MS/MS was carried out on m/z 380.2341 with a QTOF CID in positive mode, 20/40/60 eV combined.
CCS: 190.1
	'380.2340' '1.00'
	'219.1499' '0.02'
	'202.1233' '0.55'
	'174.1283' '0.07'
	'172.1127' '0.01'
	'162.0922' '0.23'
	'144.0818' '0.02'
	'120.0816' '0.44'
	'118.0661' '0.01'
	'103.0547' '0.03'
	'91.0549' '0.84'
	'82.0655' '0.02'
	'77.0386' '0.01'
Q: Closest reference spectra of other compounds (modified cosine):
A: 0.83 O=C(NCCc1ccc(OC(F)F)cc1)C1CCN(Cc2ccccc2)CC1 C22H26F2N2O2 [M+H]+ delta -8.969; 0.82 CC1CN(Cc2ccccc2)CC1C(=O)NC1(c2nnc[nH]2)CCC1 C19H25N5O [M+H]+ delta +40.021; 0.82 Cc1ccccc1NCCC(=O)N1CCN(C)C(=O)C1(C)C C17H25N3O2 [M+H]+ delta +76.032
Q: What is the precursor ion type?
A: [M+H]+
Q: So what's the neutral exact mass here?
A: 379.2260
Q: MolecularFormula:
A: C23H29N3O2
Q: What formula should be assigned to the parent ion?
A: C23H30N3O2+
Q: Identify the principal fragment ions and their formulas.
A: 202.1233 C13H16NO+; 174.1283 C12H16N+; 162.0922 C10H12NO+; 120.0816 C8H10N+; 91.0549 C7H7+
Q: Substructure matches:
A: amide, tertiary amine, benzene ring, piperidine
Q: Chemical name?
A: 1-benzyl-N-[1-(3-acetamidophenyl)ethyl]piperidine-4-carboxamide
Q: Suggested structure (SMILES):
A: CC(=O)Nc1cccc(C(C)NC(=O)C2CCN(Cc3ccccc3)CC2)c1
